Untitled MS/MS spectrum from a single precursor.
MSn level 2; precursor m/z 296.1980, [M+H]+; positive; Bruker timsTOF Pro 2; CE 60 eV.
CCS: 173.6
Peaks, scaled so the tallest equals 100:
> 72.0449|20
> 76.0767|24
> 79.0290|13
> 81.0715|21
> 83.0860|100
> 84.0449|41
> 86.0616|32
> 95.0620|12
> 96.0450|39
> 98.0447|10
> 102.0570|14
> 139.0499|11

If [M+H]+ is correct, the neutral compound is 296.1980 - 1.0073 = 295.1907 Da.
Searched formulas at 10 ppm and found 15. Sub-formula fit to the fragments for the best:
C15H25N3O3 +3.8 ppm, 94%
C13H22FN7 -4.6 ppm, 80%
C9H26N7O2P +7.3 ppm, 78%
C8H22FN9O2 +9.1 ppm, 75%
C20H25NO -9.8 ppm, 82%
The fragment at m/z 102.0570 argues against C20H25NO, since only C15H25N3O3 gives a fit, namely C4H8NO2+.
Preferred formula C15H25N3O3 -- +3.8 ppm, RDBE 5, strongest fragment support.
Peak-by-peak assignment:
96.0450 C5H6NO+, loss of C10H20N2O2
86.0616 C4H8NO+, loss of C11H18N2O2
84.0449 C4H6NO+, loss of C11H20N2O2
83.0860 C6H11+, loss of C9H15N3O3
81.0715 C6H9+, loss of C9H17N3O3
76.0767 C3H10NO+, loss of C12H16N2O2
72.0449 C3H6NO+, loss of C12H20N2O2
Fragmentation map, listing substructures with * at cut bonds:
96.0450 *c1c(C)noc1C
83.0860 *C1CCCCC1
81.0715 *C1CCCCC1
76.0767 *N(*)CC(C)O
The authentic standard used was 1-cyclohexyl-3-(3,5-dimethyl-1,2-oxazol-4-yl)-1-(2-hydroxypropyl)urea, C15H25N3O3, SMILES Cc1noc(C)c1NC(=O)N(CC(C)O)C1CCCCC1.
